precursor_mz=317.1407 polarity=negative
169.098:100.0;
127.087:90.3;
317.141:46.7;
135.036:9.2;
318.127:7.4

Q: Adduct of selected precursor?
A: [M-H]-
Q: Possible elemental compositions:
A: C8H23FN6O4S (-1.8 ppm), C12H24F2O7 (-3.2 ppm), C16H19FN4O2 (-3.9 ppm), C19H23FOS (+8.2 ppm), C11H19FN6O4 (+8.8 ppm); 39 CHNOPSFCl formulas within 10 ppm
Q: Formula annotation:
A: C16H19FN4O2
Q: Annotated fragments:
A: 169.098 C8H13N2O2-; 135.036 C7H4FN2-; 127.087 C6H11N2O-
Q: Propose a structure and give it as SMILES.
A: CC(=O)N1CCN(C(=O)CCNc2cccc(F)c2C#N)CC1
Q: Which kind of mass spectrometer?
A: Bruker timsTOF Pro 2
Q: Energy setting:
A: 20 eV
Q: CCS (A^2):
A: 185.8
